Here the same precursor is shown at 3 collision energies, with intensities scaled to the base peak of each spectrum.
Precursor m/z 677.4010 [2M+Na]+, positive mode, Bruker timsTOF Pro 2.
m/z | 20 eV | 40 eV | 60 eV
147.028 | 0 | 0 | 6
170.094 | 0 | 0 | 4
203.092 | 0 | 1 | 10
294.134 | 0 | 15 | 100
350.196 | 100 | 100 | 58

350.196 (C18H25N5NaO+) dominates at low energy and 294.134 (C16H16N5O+) at high energy.
Q: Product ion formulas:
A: 350.196 C18H25N5NaO+; 294.134 C16H16N5O+
Q: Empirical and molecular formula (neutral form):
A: C18H25N5O
Q: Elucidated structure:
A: c1(CNC(=O)N(C)C2CCc3ccccc32)ncnn1C(C)(C)C
